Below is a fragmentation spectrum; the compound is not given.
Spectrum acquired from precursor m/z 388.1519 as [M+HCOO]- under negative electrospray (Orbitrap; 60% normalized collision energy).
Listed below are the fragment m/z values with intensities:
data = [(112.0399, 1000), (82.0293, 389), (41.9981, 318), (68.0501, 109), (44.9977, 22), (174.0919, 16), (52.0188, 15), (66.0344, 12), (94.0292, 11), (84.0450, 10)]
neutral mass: 343.1532
precursor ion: C19H22N3O6-
fragments: 41.9981 CNO-
diagnostic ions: 41.9981 = cyanate
formula: C18H21N3O4
rdbe: 10
groups: amide, alcohol, benzene ring, pyrimidine
smiles: O=C(NCc1cn(CCO)c(=O)[nH]c1=O)c1ccc2c(c1)CCCC2
